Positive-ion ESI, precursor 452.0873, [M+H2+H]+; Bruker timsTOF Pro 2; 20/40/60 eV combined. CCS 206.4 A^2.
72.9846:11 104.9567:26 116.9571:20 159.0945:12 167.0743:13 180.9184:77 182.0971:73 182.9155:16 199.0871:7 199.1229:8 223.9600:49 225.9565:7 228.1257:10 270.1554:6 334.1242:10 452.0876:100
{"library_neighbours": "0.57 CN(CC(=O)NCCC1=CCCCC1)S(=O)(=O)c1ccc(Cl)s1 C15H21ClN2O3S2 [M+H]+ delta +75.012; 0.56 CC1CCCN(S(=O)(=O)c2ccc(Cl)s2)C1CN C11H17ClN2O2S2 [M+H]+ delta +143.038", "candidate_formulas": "C20H20ClN3O3S2 (+2.0 ppm), C13H22ClF5NO4PS (+6.2 ppm), C11H23Cl2F2N3O7S (+9.3 ppm); 349 CHNOPSFCl formulas within 10 ppm", "formula": "C20H20ClN3O3S2", "name": "5-chloro-N-{2-[4-(1H-indol-3-yl)-1,2,3,6-tetrahydropyridin-1-yl]-2-oxoethyl}-N-methylthiophene-2-sulfonamide", "smiles": "S(=O)(=O)(c1ccc(Cl)s1)N(C)CC(=O)N1CC=C(c2c[nH]c3ccccc23)CC1"}
